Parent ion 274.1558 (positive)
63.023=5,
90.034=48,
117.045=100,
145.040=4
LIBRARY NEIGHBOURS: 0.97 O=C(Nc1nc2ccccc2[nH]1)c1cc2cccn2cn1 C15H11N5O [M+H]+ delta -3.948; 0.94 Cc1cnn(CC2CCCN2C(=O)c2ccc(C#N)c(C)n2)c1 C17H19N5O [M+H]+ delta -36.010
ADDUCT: [M+H]+
FORMULA: C15H19N3O2
PRECURSOR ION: C15H20N3O2+
FRAGMENTS: 145.040 C8H5N2O+, 117.045 C7H5N2+
SMILES: O=C(NCC(CO)C1CCC1)c1cc2cccn2cn1
NAME: N-(2-cyclobutyl-3-hydroxypropyl)pyrrolo[1,2-c]pyrimidine-3-carboxamide
INSTRUMENT: Bruker timsTOF Pro 2
COLLISION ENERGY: 60 eV
CCS: 164.7
